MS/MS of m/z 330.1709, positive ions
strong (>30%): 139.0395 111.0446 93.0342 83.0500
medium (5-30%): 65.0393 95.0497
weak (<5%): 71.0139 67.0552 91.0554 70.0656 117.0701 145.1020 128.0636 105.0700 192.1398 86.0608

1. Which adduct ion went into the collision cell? [M+H]+
2. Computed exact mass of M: 329.1627
3. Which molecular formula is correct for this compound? C19H23NO4
4. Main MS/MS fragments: 139.0395 C7H7O3+, 111.0446 C6H7O2+, 93.0342 C6H5O+
5. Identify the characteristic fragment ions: 91.0554 = benzyl/tropylium
6. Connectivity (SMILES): Cc1cc(CN2CCC(c3ccccc3)C(CO)C2)oc1C(=O)O
7. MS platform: Bruker timsTOF Pro 2
8. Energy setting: 60 eV
9. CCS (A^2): 178.0
